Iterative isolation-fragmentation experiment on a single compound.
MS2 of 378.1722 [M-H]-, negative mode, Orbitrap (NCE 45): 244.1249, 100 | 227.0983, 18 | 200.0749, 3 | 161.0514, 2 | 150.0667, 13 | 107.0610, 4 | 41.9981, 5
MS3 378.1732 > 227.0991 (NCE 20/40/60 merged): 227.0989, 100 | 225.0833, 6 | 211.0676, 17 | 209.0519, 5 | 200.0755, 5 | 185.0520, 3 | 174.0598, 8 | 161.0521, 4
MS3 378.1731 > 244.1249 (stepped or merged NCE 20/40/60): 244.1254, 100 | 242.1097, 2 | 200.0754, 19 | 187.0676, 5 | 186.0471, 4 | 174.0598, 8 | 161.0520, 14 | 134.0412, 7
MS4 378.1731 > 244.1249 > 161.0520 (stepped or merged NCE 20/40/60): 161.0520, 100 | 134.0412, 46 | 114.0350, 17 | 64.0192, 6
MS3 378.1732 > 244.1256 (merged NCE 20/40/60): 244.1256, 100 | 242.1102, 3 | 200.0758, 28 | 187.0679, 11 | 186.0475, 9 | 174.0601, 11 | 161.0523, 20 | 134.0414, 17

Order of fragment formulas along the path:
C21H21FN5O- -(C7H9N3O)-> C14H12FN2-
C21H21FN5O- -(C7H6N2O)-> C14H15FN3- -(C5H9N)-> C9H6FN2-
1. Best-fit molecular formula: C21H22FN5O
2. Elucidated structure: O=C(CCc1cncnc1)N1CCCCC1c1ncc(-c2cccc(F)c2)[nH]1
3. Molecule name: 1-{2-[4-(3-fluorophenyl)-1H-imidazol-2-yl]piperidin-1-yl}-3-(pyrimidin-5-yl)propan-1-one
